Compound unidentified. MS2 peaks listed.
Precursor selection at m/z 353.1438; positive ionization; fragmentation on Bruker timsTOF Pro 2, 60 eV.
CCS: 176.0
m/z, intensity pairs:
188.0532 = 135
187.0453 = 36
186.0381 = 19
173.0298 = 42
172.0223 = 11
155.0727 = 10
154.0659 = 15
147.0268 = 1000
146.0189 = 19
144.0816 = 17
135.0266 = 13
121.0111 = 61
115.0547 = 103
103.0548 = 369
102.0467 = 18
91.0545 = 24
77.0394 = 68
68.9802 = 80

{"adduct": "[M+H]+", "formula": "C19H20N4OS", "groups": "amide; benzene ring; thiazole; alkyne", "smiles": "C#CCCC1(CCC(=O)NCc2cccc(-c3csc(C)n3)c2)N=N1"}
